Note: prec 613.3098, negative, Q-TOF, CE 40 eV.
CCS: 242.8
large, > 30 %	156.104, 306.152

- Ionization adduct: [2M-H]-
- Molecular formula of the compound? C17H22FNO3
- Detected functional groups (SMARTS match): carboxylic acid; amide; benzene ring; piperidine; aryl fluoride
- Connectivity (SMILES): CC(C(=O)N1CCCCC1CCC(=O)O)c1cccc(F)c1
- What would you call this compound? 3-{1-[2-(3-fluorophenyl)propanoyl]piperidin-2-yl}propanoic acid
